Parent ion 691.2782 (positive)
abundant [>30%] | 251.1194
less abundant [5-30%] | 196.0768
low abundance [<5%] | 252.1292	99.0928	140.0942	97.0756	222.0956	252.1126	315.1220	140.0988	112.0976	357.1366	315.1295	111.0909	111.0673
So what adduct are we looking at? [2M+Na]+. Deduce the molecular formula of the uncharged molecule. C16H19FN4O3. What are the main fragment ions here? 251.1194 C13H16FN2O2+, 196.0768 C10H11FNO2+, 99.0928 C5H11N2+, 97.0756 C5H9N2+. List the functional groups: amide, tertiary amine, benzene ring, piperazine, aryl fluoride. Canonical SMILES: Cc1nc(CN2CCN(C(=O)COc3ccccc3F)CC2)no1. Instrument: Bruker timsTOF Pro 2. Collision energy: 60 eV. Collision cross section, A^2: 263.0.
